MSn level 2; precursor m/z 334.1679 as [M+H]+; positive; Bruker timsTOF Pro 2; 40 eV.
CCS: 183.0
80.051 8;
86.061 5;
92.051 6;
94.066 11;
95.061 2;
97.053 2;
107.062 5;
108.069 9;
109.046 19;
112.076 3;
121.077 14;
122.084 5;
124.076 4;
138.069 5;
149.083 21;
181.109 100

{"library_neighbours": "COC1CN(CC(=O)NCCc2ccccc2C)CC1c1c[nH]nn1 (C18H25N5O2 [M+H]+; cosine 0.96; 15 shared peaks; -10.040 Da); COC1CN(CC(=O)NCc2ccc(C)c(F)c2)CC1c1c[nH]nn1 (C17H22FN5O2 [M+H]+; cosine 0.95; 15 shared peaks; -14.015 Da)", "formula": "C16H20FN5O2", "diagnostic_ions": "109.046 = fluorobenzyl", "groups": "amide, methoxy, tertiary amine, benzene ring, pyrrolidine, aryl fluoride", "smiles": "COC1CN(CC(=O)NCc2ccccc2F)CC1c1c[nH]nn1"}
